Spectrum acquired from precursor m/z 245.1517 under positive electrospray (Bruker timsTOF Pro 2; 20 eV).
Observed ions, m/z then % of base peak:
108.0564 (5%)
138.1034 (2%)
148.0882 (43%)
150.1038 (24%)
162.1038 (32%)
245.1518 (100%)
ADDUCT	[M+H]+
CANDIDATE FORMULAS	C14H19F3 (+2.2 ppm), C11H20F4O (-2.5 ppm), C12H16N6 (+3.2 ppm), C11H21ClN4 (-4.3 ppm); 8 CHNOPSFCl formulas within 10 ppm
FORMULA	C12H16N6
SMILES	Cc1nc(C2CCCCN2c2ncccn2)n[nH]1
